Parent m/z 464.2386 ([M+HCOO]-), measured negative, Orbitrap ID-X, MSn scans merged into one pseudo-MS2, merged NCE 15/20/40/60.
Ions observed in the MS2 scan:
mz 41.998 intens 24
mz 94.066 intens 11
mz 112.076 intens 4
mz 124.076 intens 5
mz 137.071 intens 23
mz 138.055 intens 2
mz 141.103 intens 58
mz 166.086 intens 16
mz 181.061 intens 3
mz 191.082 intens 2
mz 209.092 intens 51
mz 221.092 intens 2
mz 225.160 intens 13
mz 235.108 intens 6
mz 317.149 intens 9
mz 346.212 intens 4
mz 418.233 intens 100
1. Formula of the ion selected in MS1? C23H34N3O7-
2. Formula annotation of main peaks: 418.233 C22H32N3O5-; 209.092 C10H13N2O3-; 141.103 C7H13N2O-; 137.071 C7H9N2O-; 41.998 CNO-
3. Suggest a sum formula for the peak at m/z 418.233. C22H32N3O5-
4. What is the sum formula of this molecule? C22H33N3O5
5. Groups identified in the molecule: ester, amide, piperidine
6. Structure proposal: CCOC(=O)c1c(C)[nH]c(C(=O)N2CCC(CC(=O)NCC3CCCO3)CC2)c1C
